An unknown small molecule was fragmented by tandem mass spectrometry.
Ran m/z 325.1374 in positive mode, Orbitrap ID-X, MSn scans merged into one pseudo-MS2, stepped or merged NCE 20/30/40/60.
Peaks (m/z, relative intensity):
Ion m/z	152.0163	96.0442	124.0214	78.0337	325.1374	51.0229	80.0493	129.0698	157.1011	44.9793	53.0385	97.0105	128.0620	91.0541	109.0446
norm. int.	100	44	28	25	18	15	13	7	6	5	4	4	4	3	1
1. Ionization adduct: [M+H]+
2. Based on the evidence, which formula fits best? C19H20N2OS
3. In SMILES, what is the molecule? CSc1ncccc1C(=O)N1CC2(CC(c3ccccc3)C2)C1
